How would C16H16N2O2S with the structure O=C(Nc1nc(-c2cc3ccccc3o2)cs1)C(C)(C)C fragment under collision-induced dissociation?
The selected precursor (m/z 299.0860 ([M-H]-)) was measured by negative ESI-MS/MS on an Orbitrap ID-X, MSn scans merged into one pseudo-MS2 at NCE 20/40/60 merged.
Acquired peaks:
40.007   7,
57.976   7,
65.014   3,
68.002   13,
70.983   14,
101.040   4,
125.072   63,
144.004   3,
173.007   21,
181.040   4,
214.020   100,
299.086   48
